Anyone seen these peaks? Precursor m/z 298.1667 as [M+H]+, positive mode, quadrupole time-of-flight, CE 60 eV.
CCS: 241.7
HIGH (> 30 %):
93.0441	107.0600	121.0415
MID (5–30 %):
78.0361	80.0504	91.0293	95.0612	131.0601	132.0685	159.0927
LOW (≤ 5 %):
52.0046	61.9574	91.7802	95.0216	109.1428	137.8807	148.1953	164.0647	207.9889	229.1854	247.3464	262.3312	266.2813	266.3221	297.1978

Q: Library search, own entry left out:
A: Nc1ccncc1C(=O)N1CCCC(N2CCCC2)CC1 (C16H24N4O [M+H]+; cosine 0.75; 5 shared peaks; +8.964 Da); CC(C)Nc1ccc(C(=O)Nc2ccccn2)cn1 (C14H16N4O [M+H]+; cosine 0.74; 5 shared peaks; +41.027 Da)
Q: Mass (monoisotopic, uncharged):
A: 297.1590
Q: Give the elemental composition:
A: C16H19N5O
Q: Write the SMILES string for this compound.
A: c1ccc(NC(=O)NC2CCN(c3ccccn3)CC2)cn1
